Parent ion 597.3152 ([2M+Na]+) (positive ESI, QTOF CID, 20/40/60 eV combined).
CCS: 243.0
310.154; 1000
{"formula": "C16H21N3O2", "fragments": "310.154 C16H21N3NaO2+"}
